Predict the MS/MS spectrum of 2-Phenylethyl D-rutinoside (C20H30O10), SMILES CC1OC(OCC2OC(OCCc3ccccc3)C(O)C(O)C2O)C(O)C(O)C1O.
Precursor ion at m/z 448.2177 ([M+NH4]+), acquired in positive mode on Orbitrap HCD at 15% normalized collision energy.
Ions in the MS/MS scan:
Peak ProductMz RA
1 71.0491 14
2 85.0284 55
3 111.0441 6
4 127.0390 9
5 129.0547 100
6 145.0498 12
7 147.0654 72
8 163.0606 8
9 164.0921 44
10 255.0865 11
11 269.1390 6
12 273.0975 21
13 285.1344 8
14 302.1609 6
15 309.1188 48
16 448.2176 11
